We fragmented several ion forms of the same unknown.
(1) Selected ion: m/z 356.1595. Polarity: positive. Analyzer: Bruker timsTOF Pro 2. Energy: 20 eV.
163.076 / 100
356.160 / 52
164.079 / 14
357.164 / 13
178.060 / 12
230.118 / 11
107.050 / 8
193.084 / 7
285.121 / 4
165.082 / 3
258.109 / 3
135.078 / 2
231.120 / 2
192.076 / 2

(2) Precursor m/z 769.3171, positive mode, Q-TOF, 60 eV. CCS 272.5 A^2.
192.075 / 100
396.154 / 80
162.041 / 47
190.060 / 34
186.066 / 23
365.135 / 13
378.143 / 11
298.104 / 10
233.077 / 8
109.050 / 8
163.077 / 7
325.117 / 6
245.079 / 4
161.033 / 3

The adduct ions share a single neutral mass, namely 373.1628 from 356.1595 as [M+H-H2O]+, 373.1639 from 769.3171 as [2M+Na]+.
formula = C19H23N3O5
fragments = from the [2M+Na]+ precursor, 396.154 C19H23N3NaO5+; 378.143 C19H21N3NaO4+; 192.075 C7H11N3NaO2+; 190.060 C7H9N3NaO2+; 163.077 C10H11O2+
smiles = CC=Cc1ccc(OCC(=O)N(C)CC(=O)Nc2cc(C)on2)c(OC)c1
name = 2-[2-methoxy-4-(prop-1-en-1-yl)phenoxy]-N-methyl-N-{[(5-methyl-1,2-oxazol-3-yl)carbamoyl]methyl}acetamide
